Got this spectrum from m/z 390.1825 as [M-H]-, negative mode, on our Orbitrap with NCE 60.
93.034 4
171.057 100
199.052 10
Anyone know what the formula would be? C23H25N3O3
Which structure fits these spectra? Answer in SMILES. C(=O)(CCc1nc2ccccc2c(=O)[nH]1)N1CCC(COc2ccccc2)CC1
